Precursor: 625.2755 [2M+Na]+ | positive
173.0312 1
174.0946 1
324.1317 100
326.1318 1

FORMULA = C16H19N3O3
PRECURSOR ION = C32H38N6NaO6+
FRAGMENTS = 324.1317 C16H19N3NaO3+
INSTRUMENT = Bruker timsTOF Pro 2
COLLISION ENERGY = 40 eV
CCS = 236.0
